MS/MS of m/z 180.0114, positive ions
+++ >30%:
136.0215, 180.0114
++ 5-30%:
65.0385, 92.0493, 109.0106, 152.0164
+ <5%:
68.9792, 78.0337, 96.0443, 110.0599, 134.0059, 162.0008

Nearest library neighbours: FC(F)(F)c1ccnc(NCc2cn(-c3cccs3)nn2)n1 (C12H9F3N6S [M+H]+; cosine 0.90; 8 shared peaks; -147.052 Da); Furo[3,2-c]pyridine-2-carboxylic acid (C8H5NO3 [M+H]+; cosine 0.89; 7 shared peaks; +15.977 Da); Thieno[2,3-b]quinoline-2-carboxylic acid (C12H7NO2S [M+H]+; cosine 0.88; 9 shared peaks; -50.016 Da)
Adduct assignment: [M+H]+
What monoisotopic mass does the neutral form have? 179.0041
Top-ranked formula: C8H5NO2S
For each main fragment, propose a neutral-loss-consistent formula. 162.0008 C8H4NOS+; 152.0164 C7H6NOS+; 136.0215 C7H6NS+
Write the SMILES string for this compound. c12cccnc1sc(C(=O)O)c2
Instrument: Orbitrap ID-X, MSn scans merged into one pseudo-MS2
Collision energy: NCE 20/40/45/60 merged
